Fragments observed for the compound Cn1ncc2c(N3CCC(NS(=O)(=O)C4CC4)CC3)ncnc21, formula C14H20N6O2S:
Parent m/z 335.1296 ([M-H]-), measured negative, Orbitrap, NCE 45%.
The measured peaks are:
productMz <- c(146.0273, 120.0118, 231.1354, 148.0620, 335.1287, 105.0009, 64.9697, 63.9619, 176.0933, 79.9805, 201.0694, 149.0824, 174.0584, 295.0973, 214.1085)
height <- c(1000, 975, 458, 449, 448, 383, 241, 142, 117, 109, 93, 92, 49, 38, 30)
label <- c("C5H8NO2S-", "C3H6NO2S-", "C11H15N6-", "C6H6N5-", "C14H19N6O2S-", "C3H5O2S-", "HO2S-", "O2S-", "C8H10N5-", "H2NO2S-", "C8H13N2O2S-", NA, "C7H12NO2S-", "C11H15N6O2S-", "C11H12N5-")
